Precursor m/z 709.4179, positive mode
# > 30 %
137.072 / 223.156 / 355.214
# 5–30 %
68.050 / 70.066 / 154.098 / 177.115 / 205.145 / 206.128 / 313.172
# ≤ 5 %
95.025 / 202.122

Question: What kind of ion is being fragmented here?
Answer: [2M+H]+
Question: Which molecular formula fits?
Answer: C20H26N4O2
Question: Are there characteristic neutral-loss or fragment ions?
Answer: 70.066 = pyrrolinium (proline/pyrrolidine immonium)
Question: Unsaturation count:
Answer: 10
Question: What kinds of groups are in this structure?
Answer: amide; benzene ring; pyrrolidine; imidazole
Question: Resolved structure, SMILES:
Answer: CC(C)n1cnc(C(=O)NC2CCN(C(=O)CCc3ccccc3)C2)c1
Question: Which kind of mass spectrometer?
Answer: Bruker timsTOF Pro 2
Question: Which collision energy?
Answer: 60 eV
Question: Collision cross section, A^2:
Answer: 261.2
